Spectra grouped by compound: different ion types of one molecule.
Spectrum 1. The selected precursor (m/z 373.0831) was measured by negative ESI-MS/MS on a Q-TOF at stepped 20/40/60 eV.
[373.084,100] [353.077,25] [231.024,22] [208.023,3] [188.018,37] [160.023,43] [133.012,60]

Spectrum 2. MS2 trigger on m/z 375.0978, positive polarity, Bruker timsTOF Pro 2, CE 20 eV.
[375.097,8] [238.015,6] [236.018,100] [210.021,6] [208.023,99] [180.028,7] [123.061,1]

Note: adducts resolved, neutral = 374.0904 from 373.0831 as [M-H]-; 374.0905 from 375.0978 as [M+H]+.
Formula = C19H16F2N2O2S
Fragments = from the [M-H]- precursor, 353.077 C19H14FN2O2S-, 231.024 C11H7N2O2S-, 188.018 C10H6NOS-, 160.023 C9H6NS-
Name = 2-[4-(2-fluorophenyl)-2-oxo-2,3-dihydro-1,3-thiazol-3-yl]-N-[2-(4-fluorophenyl)ethyl]acetamide
Smiles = O=C(Cn1c(-c2ccccc2F)csc1=O)NCCc1ccc(F)cc1
